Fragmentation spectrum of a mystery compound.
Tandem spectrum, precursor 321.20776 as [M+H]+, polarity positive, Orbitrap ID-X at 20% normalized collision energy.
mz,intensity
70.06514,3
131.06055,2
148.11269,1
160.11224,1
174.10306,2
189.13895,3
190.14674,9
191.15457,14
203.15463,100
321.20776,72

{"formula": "C20H24N4", "smiles": "Cc1ccc(N2CCN(Cc3nc4ccccc4[nH]3)CC2)cc1C"}
